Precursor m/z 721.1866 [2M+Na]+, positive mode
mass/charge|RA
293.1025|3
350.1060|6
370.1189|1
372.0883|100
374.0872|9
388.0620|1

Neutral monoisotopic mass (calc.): 349.0984. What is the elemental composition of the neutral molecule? C17H19NO5S. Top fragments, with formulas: 372.0883 C17H19NNaO5S+. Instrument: Bruker timsTOF Pro 2. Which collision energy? 40 eV. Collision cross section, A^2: 265.7.
